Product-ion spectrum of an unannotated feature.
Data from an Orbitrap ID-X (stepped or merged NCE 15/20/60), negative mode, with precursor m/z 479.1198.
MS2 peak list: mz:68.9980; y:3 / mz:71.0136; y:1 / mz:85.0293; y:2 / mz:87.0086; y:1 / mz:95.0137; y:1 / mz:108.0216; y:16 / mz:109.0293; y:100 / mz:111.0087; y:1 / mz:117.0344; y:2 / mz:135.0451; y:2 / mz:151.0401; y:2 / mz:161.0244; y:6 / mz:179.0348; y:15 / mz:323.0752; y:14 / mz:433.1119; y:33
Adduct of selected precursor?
[M+HCOO]-
What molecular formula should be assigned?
C21H22O10
Report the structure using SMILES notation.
C1(=O)C=CC(O)(C=CC(=O)OCC2OC(Oc3ccc(O)cc3)C(O)C(O)C2O)C=C1
Assigned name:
Robustaside D
Which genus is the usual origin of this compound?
Grevillea
